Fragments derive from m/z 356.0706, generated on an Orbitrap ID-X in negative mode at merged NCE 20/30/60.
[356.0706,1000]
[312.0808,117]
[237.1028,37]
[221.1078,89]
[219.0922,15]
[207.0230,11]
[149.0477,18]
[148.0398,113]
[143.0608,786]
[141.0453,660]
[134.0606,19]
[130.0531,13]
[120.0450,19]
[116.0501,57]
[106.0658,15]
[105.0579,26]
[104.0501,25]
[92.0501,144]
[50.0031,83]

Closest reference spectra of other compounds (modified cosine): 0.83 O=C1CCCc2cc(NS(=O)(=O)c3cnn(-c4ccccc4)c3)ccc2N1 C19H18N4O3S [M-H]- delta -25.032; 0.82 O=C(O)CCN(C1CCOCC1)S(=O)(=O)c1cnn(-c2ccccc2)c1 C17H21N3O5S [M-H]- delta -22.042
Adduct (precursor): [M-H]-
Formulas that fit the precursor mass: C15H17FNO6P (+0.3 ppm), C17H15N3O4S (-1.3 ppm), C12H15F4N3O3S (+2.4 ppm), C11H17ClF5NO4 (+3.5 ppm), C7H16ClF4N7OS (+4.8 ppm); 59 CHNOPSFCl formulas within 5 ppm
Neutral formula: C17H15N3O4S
Annotation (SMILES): S(=O)(=O)(Nc1cc(C)cc(C(=O)O)c1)c1cnn(-c2ccccc2)c1
